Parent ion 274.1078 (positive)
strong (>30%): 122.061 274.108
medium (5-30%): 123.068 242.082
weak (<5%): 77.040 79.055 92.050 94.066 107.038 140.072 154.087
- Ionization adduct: [M+H]+
- Possible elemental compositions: C15H15NO4 (+1.5 ppm), C10H16ClN5O2 (+4.7 ppm), C8H20FN3O2S2 (+8.9 ppm); 23 CHNOPSFCl formulas within 10 ppm
- Proposed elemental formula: C15H15NO4
- Major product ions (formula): 242.082 C14H12NO3+; 123.068 C7H9NO+; 122.061 C7H8NO+
- Which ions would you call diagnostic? 77.040 = phenyl
- Suggested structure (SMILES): COC(=O)c1ccc(OCc2cccc(OC)n2)cc1
- Chemical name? methyl 4-[(6-methoxypyridin-2-yl)methoxy]benzoate
- Instrument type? Bruker timsTOF Pro 2
- Energy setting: 20 eV
- Collision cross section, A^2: 167.6
